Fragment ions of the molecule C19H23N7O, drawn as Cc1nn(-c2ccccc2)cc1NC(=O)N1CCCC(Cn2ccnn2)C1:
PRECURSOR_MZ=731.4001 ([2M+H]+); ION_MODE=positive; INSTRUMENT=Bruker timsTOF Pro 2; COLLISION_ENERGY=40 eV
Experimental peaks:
n	peak_mz	Relative intensity [%]
1	167.132	8
2	193.109	27
3	297.172	7
4	366.206	100
Collision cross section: 266.2
